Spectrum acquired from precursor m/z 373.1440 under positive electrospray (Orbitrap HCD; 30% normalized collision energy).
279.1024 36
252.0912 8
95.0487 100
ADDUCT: [M+H]+
NEUTRAL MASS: 372.1368
FORMULA: C17H20N6O2S
PRECURSOR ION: C17H21N6O2S+
FRAGMENTS: 279.1024 C11H15N6OS+, 95.0487 C6H7O+
SMILES: Cc1ccc(CNC(=O)c2nc(N3CCSCC3)c3cnn(C)c3n2)o1
NAME: 1-METHYL-N-[(5-METHYLFURAN-2-YL)METHYL]-4-(THIOMORPHOLIN-4-YL)-1H-PYRAZOLO[3,4-D]PYRIMIDINE-6-CARBOXAMIDE
